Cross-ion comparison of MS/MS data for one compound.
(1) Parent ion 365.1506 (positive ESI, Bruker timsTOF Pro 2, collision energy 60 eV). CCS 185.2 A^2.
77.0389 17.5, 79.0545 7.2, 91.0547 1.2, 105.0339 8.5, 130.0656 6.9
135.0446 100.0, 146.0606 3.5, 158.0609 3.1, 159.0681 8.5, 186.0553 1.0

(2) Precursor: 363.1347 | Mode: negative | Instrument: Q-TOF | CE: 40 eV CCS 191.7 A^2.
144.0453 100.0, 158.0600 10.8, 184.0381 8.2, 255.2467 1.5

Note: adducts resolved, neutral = 364.1433 from 365.1506 as [M+H]+; 364.1420 from 363.1347 as [M-H]-.
{"formula": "C21H20N2O4", "fragments": "from the [M+H]+ precursor, 159.0681 C10H9NO+; 135.0446 C8H7O2+; 105.0339 C7H5O+; 79.0545 C6H7+; 77.0389 C6H5+", "smiles": "CCN(Cc1ccc2c(c1)OCO2)C(=O)Cn1ccc(=O)c2ccccc21"}
